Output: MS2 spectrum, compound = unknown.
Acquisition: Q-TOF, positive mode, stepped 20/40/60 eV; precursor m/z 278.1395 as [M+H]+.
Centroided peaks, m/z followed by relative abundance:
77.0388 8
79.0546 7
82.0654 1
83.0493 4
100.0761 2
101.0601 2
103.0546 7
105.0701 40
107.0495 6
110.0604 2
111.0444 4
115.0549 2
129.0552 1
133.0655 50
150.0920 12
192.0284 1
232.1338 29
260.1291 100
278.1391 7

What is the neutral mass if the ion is [M+H]+? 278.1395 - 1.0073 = 277.1322 Da.
Of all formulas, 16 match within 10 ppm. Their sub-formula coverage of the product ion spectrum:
C8H19N7O2S +0.5 ppm, 63%
C15H19NO4 +2.9 ppm, 99%
C13H21F2NOS +3.7 ppm, 66%
Under C15H19NO4, m/z 232.1338 reads as C14H18NO2+; under C13H21F2NOS it has no valid formula.
The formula C15H19NO4 best accounts for the observed fragments, at +2.9 ppm and RDBE 7.
So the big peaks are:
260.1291 C15H18NO3+, loss of water (H2O)
232.1338 C14H18NO2+, loss of formic acid (or H2O + CO) (CH2O2)
150.0920 C9H12NO+, loss of C6H8O3
133.0655 C9H9O+, loss of C6H11NO3
105.0701 C8H9+, loss of C7H11NO4
Each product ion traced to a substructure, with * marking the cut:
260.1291 *C(=O)CCCCC(=O)NC1COc2ccccc2C1
232.1338 *CCCCC(=O)NC1COc2ccccc2C1
150.0920 *NC1COc2ccccc2C1
133.0655 *C1COc2ccccc2C1
Identified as O=C(O)CCCCC(=O)NC1COc2ccccc2C1 (molecular formula C15H19NO4).
